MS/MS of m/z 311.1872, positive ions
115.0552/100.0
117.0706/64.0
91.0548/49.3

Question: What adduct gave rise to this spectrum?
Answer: [M+H]+
Question: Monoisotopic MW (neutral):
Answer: 310.1794
Question: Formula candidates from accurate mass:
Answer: C18H22N4O (+1.8 ppm), C17H27ClN2O (-4.1 ppm), C13H22F4N4 (+6.0 ppm), C12H27ClN4O3 (+8.9 ppm), C11H27N4O4P (+9.5 ppm); 24 CHNOPSFCl formulas within 10 ppm
Question: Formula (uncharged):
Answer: C18H22N4O
Question: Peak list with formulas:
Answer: 117.0706 C9H9+, 115.0552 C9H7+, 91.0548 C7H7+
Question: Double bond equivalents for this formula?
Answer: 10
Question: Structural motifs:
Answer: amide, benzene ring, piperidine
Question: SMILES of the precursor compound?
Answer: O=C(N1CCCC(Cn2cncn2)C1)C1(c2ccccc2)CC1
Question: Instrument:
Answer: Bruker timsTOF Pro 2
Question: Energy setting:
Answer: 60 eV
Question: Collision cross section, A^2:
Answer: 172.8
